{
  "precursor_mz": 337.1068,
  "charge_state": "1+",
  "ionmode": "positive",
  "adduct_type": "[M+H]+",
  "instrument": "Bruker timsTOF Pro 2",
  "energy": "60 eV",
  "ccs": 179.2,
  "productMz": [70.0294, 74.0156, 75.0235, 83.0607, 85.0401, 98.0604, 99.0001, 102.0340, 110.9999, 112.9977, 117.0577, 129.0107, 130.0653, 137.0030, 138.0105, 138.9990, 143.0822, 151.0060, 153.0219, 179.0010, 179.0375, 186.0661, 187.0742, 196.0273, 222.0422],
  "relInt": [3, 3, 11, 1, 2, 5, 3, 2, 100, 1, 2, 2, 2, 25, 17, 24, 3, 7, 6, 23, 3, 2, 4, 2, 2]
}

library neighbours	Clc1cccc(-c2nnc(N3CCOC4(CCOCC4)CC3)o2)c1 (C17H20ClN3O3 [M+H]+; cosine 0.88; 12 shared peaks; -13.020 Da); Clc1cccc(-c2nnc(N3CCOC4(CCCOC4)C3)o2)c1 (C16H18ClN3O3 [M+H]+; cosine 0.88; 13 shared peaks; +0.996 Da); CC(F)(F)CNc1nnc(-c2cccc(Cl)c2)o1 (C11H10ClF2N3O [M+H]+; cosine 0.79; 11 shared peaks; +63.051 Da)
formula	C15H17ClN4O3
precursor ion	C15H18ClN4O3+
smiles	N1(c2nnc(-c3cccc(Cl)c3)o2)CCOC(CNC(C)=O)C1
